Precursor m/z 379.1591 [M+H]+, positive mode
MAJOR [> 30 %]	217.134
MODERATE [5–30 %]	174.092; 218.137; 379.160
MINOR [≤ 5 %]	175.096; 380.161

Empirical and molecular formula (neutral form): C21H22N4OS
What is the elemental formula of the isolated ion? C21H23N4OS+
What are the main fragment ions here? 217.134 C13H17N2O+; 174.092 C11H12NO+
Can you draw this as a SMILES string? C1(NC(=O)c2ccccc2)CCN(Cc2nnc(-c3ccccc3)s2)CC1
MS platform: Bruker timsTOF Pro 2
Which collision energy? 20 eV
Collision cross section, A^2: 269.4
